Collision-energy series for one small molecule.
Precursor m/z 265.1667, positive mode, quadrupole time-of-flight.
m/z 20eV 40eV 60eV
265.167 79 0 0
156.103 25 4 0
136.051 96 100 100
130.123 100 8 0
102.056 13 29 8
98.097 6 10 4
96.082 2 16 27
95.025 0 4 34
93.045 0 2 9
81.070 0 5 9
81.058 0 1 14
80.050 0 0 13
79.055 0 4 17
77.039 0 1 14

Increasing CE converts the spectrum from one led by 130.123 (C7H16NO+) to one led by 136.051 (C6H6N3O+).
adduct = [M+H]+
formula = C13H20N4O2
smiles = COCC1CCCN(C(=O)Nc2ccnc(C)n2)C1
